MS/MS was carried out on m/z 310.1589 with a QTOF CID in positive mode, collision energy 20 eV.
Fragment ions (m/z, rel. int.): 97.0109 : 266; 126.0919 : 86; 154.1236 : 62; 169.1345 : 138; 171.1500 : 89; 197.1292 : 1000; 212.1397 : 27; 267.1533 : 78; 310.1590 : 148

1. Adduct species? [M+H]+
2. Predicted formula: C15H23N3O2S
3. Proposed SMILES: CN(C)C(=O)CC1CCN(C(=O)NCc2ccsc2)CC1
